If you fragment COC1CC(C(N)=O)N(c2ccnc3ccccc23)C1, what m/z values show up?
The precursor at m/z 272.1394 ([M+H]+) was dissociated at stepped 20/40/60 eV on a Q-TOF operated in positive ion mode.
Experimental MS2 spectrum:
    129.058, int 18 (C9H7N+)
    143.073, int 18
    145.077, int 10 (C9H9N2+)
    156.069, int 5 (C10H8N2+)
    157.076, int 8 (C10H9N2+)
    169.077, int 73 (C11H9N2+)
    197.108, int 5 (C13H13N2+)
    201.103, int 7 (C12H13N2O+)
    272.140, int 100 (C15H18N3O2+)
